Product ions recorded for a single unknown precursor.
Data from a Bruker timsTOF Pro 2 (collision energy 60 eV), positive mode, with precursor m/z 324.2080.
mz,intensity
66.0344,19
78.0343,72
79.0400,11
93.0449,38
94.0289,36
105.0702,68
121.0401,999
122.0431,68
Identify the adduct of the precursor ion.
[M+H]+
What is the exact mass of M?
323.1998
What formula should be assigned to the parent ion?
C20H26N3O+
Annotate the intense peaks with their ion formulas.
121.0401 C6H5N2O+, 105.0702 C8H9+, 78.0343 C5H4N+
How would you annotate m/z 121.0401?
C6H5N2O+
What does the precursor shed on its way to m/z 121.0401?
C14H21N
Formula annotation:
C20H25N3O
Q: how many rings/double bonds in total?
10
What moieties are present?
urea; benzene ring; pyridine; piperidine
Annotation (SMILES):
Cc1ccc(CCC2CCN(C(=O)Nc3cccnc3)CC2)cc1
